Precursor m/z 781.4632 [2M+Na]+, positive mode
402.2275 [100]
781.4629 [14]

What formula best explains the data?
C22H29N5O
Major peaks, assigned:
402.2275 C22H29N5NaO+
Instrument:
Bruker timsTOF Pro 2
Energy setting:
20 eV
Collision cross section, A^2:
289.4
